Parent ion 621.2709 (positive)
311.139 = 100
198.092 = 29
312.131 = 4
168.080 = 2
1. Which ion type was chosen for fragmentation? [2M+H]+
2. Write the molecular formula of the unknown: C18H18N2O3
3. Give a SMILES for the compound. Cc1ccc(-c2cncc(C(=O)N3CCC(C(=O)O)C3)c2)cc1
4. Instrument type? Bruker timsTOF Pro 2
5. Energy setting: 60 eV
6. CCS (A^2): 251.5
